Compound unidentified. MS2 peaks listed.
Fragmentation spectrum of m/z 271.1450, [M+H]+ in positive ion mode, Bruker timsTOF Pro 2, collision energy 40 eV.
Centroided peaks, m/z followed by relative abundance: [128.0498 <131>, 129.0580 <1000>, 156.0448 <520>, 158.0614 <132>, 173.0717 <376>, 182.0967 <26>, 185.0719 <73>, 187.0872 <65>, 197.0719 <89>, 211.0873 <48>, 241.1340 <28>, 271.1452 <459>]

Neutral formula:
C16H18N2O2
Putative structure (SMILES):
CC1(CNC(=O)c2ccc3ncccc3c2)CCCO1
What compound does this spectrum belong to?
N-[(2-methyloxolan-2-yl)methyl]quinoline-6-carboxamide
